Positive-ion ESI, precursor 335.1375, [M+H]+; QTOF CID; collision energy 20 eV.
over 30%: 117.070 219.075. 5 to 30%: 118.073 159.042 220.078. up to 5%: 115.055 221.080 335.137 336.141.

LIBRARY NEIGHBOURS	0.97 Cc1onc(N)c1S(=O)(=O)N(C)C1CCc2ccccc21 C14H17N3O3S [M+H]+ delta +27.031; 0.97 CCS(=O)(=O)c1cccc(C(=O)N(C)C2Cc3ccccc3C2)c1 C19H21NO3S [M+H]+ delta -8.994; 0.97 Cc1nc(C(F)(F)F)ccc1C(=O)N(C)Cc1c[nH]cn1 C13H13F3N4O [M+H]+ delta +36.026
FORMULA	C18H17F3N2O
FRAGMENTS	219.075 C9H10F3N2O+, 159.042 C8H6F3+, 117.070 C9H9+
SMILES	O=C(NCc1ccc(C(F)(F)F)cc1)NC1CCc2ccccc21
NAME	3-(2,3-dihydro-1H-inden-1-yl)-1-{[4-(trifluoromethyl)phenyl]methyl}urea
